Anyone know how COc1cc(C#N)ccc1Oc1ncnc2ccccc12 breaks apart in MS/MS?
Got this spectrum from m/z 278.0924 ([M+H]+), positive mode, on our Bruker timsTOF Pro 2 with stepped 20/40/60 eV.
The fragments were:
'278.093' '100'
'263.069' '9'
'262.061' '5'
'246.066' '3'
'234.066' '3'
'209.047' '3'
'119.037' '43'
'117.021' '4'
'103.042' '11'
'102.034' '9'
'92.050' '14'
'92.026' '19'
'91.042' '5'
'77.039' '3'
'65.039' '4'
